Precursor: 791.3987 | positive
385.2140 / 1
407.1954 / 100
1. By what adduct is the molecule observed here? [2M+Na]+
2. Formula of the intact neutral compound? C22H28N2O4
3. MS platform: Bruker timsTOF Pro 2
4. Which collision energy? 20 eV
5. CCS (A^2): 282.4
